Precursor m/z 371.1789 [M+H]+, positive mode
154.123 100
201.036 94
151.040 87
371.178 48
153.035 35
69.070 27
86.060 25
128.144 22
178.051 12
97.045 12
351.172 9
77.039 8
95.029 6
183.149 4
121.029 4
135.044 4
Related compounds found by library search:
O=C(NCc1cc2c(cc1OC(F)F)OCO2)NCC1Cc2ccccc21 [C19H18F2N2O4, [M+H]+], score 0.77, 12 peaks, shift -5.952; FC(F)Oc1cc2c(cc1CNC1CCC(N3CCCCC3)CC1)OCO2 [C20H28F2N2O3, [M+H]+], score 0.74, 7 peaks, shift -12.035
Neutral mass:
370.1704
Formulas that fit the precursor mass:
C29H22 (-1.4 ppm), C18H24F2N2O4 (+3.3 ppm), C15H28F2N2O4S (-5.8 ppm), C10H23F5N6O3 (-9.6 ppm); 74 CHNOPSFCl formulas within 10 ppm
Best-fit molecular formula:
C18H24F2N2O4
Product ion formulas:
351.172 C18H24FN2O4+; 201.036 C9H7F2O3+; 183.149 C10H19N2O+; 154.123 C9H16NO+; 128.144 C8H18N+; 86.060 C4H8NO+; 77.039 C6H5+; 69.070 C5H9+
Proposed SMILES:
CC(C)N(CC1CCC1)C(=O)NCc1cc2c(cc1OC(F)F)OCO2
Instrument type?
Bruker timsTOF Pro 2
Collision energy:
stepped 20/40/60 eV
Collision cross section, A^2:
184.7
